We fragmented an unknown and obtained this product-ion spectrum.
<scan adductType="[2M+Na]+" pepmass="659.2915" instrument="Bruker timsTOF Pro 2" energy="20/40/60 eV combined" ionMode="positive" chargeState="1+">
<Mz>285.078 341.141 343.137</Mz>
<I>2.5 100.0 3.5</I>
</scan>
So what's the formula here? C16H22N4OS
Structure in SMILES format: Cc1nc(NC(=O)c2cc(C3CC3)n(C(C)(C)C)n2)sc1C
Record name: 1-tert-butyl-5-cyclopropyl-N-(4,5-dimethyl-1,3-thiazol-2-yl)-1H-pyrazole-3-carboxamide
